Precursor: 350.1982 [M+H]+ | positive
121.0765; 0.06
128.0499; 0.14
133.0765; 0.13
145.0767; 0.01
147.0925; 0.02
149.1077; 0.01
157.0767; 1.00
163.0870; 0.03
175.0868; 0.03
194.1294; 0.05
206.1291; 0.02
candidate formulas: C20H23N5O (+1.9 ppm), C9H26ClF2N9O (-2.2 ppm), C12H24F5N5O (+2.4 ppm), C17H33ClNO2P (-8.1 ppm); 29 CHNOPSFCl formulas within 10 ppm
formula: C20H23N5O
fragments: 157.0767 C10H9N2+, 133.0765 C8H9N2+, 128.0499 C9H6N+
smiles: CN1C(=O)CCC(CNc2ccc3ccccc3n2)C1c1cnn(C)c1
instrument: Bruker timsTOF Pro 2
collision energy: 40 eV
ccs: 183.3
